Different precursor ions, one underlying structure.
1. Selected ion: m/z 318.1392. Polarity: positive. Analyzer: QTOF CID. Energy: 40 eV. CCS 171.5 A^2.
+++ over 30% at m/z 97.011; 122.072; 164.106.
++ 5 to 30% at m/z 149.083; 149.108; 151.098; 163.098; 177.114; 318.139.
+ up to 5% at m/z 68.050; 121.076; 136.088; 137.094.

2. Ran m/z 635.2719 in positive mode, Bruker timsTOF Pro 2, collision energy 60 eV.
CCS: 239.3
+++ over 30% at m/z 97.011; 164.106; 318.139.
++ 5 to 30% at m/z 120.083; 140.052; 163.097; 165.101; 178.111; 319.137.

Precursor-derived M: 317.1319 from 318.1392 as [M+H]+, 317.1323 from 635.2719 as [2M+H]+.
Assigned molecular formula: C15H19N5OS
Peak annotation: from the [M+H]+ precursor, 177.114 C9H13N4+, 163.098 C8H11N4+, 149.083 C7H9N4+, 122.072 C6H8N3+, 97.011 C5H5S+
Identity: 2-{3-cyclopropyl-5H,6H,7H,8H-[1,2,4]triazolo[4,3-a]pyrazin-7-yl}-N-[(thiophen-2-yl)methyl]acetamide
Annotation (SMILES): O=C(CN1CCn2c(nnc2C2CC2)C1)NCc1cccs1
